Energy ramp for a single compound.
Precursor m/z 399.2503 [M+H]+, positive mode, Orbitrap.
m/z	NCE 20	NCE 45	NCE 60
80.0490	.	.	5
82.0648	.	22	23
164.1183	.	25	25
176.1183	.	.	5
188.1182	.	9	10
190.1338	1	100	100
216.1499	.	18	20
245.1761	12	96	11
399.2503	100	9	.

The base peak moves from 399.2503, C21H31N6O2+, at the lowest energy to 190.1338, C11H16N3+, at the highest.
1. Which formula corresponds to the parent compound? C21H30N6O2
2. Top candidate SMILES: Cc1nc(C2CC2)nc(N2CCN(Cc3nnc(C4CCOCC4)o3)CC2)c1C
